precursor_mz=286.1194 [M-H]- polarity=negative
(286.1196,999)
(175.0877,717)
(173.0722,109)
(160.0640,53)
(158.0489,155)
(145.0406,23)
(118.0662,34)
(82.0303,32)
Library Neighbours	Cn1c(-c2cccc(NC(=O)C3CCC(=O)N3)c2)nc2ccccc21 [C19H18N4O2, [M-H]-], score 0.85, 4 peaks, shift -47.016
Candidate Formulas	C15H17N3O3 (-1.1 ppm), C8H17N9OS (-3.5 ppm), C13H22NO4P (-6.9 ppm), C8H22N3O6P (+7.2 ppm), C7H22ClN7OS (-9.9 ppm); 27 CHNOPSFCl formulas within 10 ppm
Formula	C15H17N3O3
Fragments	175.0877 C10H11N2O-; 173.0722 C10H9N2O-; 160.0640 C9H8N2O-; 158.0489 C9H6N2O-; 118.0662 C8H8N-; 82.0303 C4H4NO-
Smiles	CN1CCc2ccc(NC(=O)C3CCC(=O)N3)cc2C1=O
Instrument	Bruker timsTOF Pro 2
Collision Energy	20/40/60 eV combined
Ccs	174.6
